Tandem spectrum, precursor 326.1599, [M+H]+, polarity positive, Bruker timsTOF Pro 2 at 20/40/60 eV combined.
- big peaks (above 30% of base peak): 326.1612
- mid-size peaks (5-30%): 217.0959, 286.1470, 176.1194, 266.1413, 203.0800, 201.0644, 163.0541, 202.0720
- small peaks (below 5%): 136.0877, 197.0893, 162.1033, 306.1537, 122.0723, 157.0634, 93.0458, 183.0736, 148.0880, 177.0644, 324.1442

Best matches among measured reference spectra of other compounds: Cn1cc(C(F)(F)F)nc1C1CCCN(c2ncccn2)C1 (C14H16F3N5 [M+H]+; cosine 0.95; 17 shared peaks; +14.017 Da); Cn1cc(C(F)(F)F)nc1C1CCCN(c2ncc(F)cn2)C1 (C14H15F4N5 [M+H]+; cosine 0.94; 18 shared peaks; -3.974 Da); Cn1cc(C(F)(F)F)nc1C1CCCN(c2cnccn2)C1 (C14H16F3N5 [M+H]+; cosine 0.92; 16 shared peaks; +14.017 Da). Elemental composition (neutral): C15H18F3N5. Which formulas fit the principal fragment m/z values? 286.1470 C15H17FN5+; 217.0959 C10H12F3N2+; 176.1194 C10H14N3+. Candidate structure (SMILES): FC(F)(F)c1cn(C)c(C2CCCN(c3nccc(C)n3)C2)n1.
